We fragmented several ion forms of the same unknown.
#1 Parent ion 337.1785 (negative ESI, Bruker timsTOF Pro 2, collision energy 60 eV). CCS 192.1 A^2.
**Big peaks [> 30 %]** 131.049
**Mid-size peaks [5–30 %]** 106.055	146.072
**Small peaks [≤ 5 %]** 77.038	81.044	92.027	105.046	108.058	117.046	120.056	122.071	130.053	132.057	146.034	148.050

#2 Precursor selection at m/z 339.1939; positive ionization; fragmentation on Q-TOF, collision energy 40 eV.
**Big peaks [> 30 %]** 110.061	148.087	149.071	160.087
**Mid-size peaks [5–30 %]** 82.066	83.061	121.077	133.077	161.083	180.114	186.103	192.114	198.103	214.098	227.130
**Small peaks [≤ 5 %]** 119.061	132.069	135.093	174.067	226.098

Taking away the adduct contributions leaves 338.1858 from 337.1785 as [M-H]-; 338.1866 from 339.1939 as [M+H]+.
- Formula: C18H22N6O
- Major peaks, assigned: from the [M+H]+ precursor, 186.103 C11H12N3+, 160.087 C9H10N3+, 149.071 C8H9N2O+, 148.087 C8H10N3+, 110.061 C6H8NO+
- Deduced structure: CN1C(=O)CC(CNc2nc3ccccc3n2C)C1c1nccn1C
